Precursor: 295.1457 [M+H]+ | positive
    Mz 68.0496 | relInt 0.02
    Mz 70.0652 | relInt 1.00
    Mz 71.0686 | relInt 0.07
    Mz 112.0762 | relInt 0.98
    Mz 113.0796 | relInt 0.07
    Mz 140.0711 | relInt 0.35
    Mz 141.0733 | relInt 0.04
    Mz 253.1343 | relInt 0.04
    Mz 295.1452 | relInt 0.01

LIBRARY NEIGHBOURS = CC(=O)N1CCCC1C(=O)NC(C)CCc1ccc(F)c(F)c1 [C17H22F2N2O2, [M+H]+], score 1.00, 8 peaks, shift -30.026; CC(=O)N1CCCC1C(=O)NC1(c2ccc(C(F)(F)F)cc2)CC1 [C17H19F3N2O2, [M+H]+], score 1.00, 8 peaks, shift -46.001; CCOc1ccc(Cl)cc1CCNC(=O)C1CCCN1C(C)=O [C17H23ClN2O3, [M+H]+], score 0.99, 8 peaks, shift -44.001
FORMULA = C15H19FN2O3
FRAGMENTS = 253.1343 C13H18FN2O2+; 140.0711 C7H10NO2+; 112.0762 C6H10NO+; 70.0652 C4H8N+
DIAGNOSTIC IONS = 70.0652 = pyrrolinium (proline/pyrrolidine immonium)
SMILES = c1ccc(OCCNC(=O)C2CCCN2C(C)=O)cc1F
INSTRUMENT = Bruker timsTOF Pro 2
COLLISION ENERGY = 20/40/60 eV combined
CCS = 164.4
